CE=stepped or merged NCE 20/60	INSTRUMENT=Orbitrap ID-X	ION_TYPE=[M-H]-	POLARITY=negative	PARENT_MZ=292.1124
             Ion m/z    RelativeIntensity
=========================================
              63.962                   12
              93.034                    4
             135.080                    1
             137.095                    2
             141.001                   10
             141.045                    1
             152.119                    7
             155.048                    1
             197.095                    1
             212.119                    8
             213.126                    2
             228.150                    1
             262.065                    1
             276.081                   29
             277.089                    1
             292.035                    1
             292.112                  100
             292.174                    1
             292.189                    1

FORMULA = C14H19N3O2S
SMILES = Cn1nc(C(C)(C)C)cc1NS(=O)(=O)c1ccccc1
